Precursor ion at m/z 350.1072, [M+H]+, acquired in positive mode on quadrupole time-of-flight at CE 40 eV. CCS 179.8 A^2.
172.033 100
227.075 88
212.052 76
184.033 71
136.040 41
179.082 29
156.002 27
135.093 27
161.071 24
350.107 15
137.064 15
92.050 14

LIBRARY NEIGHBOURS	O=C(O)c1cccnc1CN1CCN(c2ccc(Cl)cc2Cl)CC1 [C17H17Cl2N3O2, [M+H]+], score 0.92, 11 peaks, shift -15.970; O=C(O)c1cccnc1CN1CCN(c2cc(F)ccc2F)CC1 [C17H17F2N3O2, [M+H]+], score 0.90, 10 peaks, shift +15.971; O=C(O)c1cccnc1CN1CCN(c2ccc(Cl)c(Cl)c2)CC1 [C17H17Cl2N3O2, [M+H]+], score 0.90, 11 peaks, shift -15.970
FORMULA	C17H17ClFN3O2
FRAGMENTS	227.075 C11H13ClFN2+, 184.033 C9H8ClFN+, 172.033 C8H8ClFN+
SMILES	O=C(O)c1cccnc1CN1CCN(c2ccc(F)cc2Cl)CC1
NAME	2-{[4-(2-chloro-4-fluorophenyl)piperazin-1-yl]methyl}pyridine-3-carboxylic acid
